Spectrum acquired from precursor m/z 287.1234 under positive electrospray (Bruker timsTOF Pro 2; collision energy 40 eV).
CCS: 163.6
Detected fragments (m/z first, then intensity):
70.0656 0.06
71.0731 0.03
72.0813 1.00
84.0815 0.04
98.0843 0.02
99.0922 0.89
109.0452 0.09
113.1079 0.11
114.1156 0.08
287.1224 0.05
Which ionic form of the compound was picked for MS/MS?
[M+H]+
Elemental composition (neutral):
C13H19FN2O2S
Which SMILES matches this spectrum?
CCN1CCN(S(=O)(=O)c2ccc(F)c(C)c2)CC1
